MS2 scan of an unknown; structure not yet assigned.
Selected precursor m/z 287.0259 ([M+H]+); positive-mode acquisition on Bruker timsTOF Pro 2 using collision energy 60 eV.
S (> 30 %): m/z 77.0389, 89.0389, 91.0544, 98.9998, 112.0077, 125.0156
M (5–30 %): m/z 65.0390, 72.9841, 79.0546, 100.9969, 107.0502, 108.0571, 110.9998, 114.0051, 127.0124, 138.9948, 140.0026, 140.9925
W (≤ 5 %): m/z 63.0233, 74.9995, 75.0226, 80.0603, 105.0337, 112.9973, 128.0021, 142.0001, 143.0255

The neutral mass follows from [M+H]+ as 287.0259 - 1.0073 = 286.0186 Da.
58 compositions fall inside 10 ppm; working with C11H11ClN2O3S (+2.6 ppm; RDBE 7).
Subformula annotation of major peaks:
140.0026 C7H5ClO+, loss of C4H7N2O2S
138.9948 C7H4ClO+, loss of C4H8N2O2S
125.0156 C7H6Cl+, loss of C4H6N2O3S; chlorobenzyl
110.9998 C6H4Cl+, loss of C5H8N2O3S
91.0544 C7H7+, loss of C4H5ClN2O3S
89.0389 C7H5+, loss of C4H7ClN2O3S
77.0389 C6H5+, loss of C5H7ClN2O3S; phenyl
Possible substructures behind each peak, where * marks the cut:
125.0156 *c1cc(C)c(Cl)cc1*
So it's COc1cc(C)c(Cl)cc1S(=O)(=O)n1ccnc1, which fits C11H11ClN2O3S.
